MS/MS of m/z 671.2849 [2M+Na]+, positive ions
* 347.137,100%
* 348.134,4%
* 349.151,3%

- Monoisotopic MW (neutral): 324.1474
- Neutral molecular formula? C19H20N2O3
- Fragment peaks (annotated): 347.137 C19H20N2NaO3+
- MS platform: Bruker timsTOF Pro 2
- Energy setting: 40 eV
- Collision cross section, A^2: 241.8
